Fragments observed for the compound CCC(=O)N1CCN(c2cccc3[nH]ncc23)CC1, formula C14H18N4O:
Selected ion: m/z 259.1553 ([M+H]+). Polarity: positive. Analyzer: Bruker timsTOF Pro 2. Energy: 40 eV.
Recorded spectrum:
strong:
160.0877, 203.1299
medium:
131.0611, 133.0751, 143.0622, 158.0720, 159.0799
